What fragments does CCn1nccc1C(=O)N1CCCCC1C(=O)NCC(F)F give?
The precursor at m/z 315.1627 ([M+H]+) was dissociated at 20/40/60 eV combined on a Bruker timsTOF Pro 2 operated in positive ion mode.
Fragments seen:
{206.1293 (int. 1000), 95.0242 (int. 919), 123.0557 (int. 832), 315.1628 (int. 503), 84.0809 (int. 467), 234.1240 (int. 270), 178.0981 (int. 201)}
